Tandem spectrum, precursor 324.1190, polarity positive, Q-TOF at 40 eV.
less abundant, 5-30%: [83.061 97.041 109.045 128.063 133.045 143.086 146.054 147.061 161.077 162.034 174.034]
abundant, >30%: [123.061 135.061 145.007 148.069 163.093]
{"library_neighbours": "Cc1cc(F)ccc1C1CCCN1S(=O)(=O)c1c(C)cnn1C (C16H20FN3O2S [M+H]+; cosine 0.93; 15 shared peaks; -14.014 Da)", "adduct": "[M+H]+", "formula": "C15H18FN3O2S", "diagnostic_ions": "109.045 = fluorobenzyl", "smiles": "Cc1cc(F)ccc1C1CCCN1S(=O)(=O)c1ccnn1C"}
